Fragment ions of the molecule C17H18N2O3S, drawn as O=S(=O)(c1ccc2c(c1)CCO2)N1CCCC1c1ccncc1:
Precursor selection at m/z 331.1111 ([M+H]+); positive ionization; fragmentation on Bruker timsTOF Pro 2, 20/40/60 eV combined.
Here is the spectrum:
mz: [79.042, 80.050, 93.057, 104.050, 105.047, 106.065, 118.066, 119.049, 119.061, 120.081, 132.069, 145.077, 147.092, 183.011, 331.112]
intensity: [5, 10, 10, 2, 3, 3, 2, 3, 15, 4, 6, 8, 100, 2, 63]
ion: ["C5H5N+", "C5H6N+", "C6H7N+", "C7H6N+", null, "C7H8N+", "C8H8N+", "C8H7O+", "C7H7N2+", "C8H10N+", "C8H8N2+", "C9H9N2+", "C9H11N2+", "C8H7O3S+", "C17H19N2O3S+"]
CCS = 181.2
